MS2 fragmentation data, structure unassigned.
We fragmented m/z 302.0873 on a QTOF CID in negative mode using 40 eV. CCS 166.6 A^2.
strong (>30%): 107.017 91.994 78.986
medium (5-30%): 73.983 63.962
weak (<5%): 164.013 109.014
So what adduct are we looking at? [M-H]-. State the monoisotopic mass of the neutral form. 303.0941. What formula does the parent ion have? C13H17FNO4S-. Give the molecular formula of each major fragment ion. 107.017 C3H7O2S-; 91.994 C2H4O2S-; 78.986 CH3O2S-; 73.983 C2H2OS-; 63.962 O2S-. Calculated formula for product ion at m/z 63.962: O2S-. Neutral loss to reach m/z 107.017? C10H10FNO2. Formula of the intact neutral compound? C13H18FNO4S. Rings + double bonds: 5. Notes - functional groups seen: amide; sulfone; methoxy; benzene ring; aryl fluoride. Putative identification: N-[1-(5-fluoro-2-methoxyphenyl)ethyl]-2-methanesulfonylpropanamide. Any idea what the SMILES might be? COc1ccc(F)cc1C(C)NC(=O)C(C)S(C)(=O)=O.
